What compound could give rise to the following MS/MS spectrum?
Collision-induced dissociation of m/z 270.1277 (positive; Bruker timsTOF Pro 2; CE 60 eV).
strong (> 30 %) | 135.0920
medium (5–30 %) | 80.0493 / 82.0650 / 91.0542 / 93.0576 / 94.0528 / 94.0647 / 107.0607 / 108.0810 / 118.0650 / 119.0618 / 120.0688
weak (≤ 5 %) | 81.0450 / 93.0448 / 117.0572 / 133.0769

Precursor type [M+H]+; M(neutral) = 270.1277 - 1.0073 = 269.1204 Da.
How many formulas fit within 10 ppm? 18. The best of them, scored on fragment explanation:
C10H13F2N7 +1.4 ppm, 97%
C12H19N3O2S +2.3 ppm, 97%
C7H14F3N7O -2.9 ppm, 88%
Explained-intensity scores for C12H19N3O2S and C10H13F2N7 are indistinguishable; the molecular formula is C12H19N3O2S (+2.3 ppm, RDBE 5).
With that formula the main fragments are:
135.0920 C8H11N2+, loss of C4H9NO2S
120.0688 C7H8N2+, loss of C5H12NO2S
119.0618 C7H7N2+, loss of C5H13NO2S
118.0650 C8H8N+, loss of C4H12N2O2S
107.0607 C6H7N2+, loss of C6H13NO2S
94.0528 C5H6N2+, loss of C7H14NO2S
93.0576 C6H7N+, loss of C6H13N2O2S
93.0448 C5H5N2+, loss of C7H15NO2S
81.0450 C4H5N2+, loss of C8H15NO2S
Parts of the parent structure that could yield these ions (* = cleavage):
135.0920 *Cc1cn2c(n1)CCCC2
120.0688 *c1cn2c(n1)CCCC2
119.0618 *c1cn2c(n1)CCCC2
Solution: N-({5H,6H,7H,8H-imidazo[1,2-a]pyridin-2-yl}methyl)-N-methylcyclopropanesulfonamide (C12H19N3O2S), SMILES CN(Cc1cn2c(n1)CCCC2)S(=O)(=O)C1CC1.
